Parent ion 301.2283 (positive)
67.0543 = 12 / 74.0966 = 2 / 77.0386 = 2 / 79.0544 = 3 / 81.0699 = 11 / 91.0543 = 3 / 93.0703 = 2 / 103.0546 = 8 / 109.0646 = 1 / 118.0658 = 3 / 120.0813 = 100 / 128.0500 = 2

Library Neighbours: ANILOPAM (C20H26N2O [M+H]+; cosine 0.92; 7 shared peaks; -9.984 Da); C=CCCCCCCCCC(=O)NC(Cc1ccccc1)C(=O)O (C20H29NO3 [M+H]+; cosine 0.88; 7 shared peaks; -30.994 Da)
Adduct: [M+H]+
Candidate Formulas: C16H29FN2O2 (-0.9 ppm), C17H33O2P (-2.6 ppm), C19H28N2O (+2.9 ppm), C12H25FN8 (+8.0 ppm), C16H32N2OS (-8.4 ppm); 8 CHNOPSFCl formulas within 10 ppm
Formula: C19H28N2O
Diagnostic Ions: 91.0543 = benzyl/tropylium
Rdbe: 7
Smiles: CCN(CC)C(CNC(=O)CC1C=CCC1)c1ccccc1
Instrument: Bruker timsTOF Pro 2
Collision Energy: 40 eV
Ccs: 175.8
